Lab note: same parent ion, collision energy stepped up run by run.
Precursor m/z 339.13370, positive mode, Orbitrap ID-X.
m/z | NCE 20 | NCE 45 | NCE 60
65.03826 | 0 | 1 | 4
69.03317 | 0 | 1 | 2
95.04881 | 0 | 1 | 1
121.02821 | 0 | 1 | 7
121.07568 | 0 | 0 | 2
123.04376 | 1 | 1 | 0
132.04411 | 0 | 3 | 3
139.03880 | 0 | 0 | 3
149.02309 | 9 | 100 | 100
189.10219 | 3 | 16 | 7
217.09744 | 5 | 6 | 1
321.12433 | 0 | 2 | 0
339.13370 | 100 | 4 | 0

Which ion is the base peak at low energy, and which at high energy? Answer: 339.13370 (C19H19N2O4+) and 149.02309 (C8H5O3+), respectively.
1. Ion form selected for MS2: [M+H]+
2. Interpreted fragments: 189.10219 C11H13N2O+, 149.02309 C8H5O3+
3. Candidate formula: C19H18N2O4
4. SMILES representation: Cc1cc(NC(=O)c2ccc3c(c2)OCO3)ccc1N1CCCC1=O
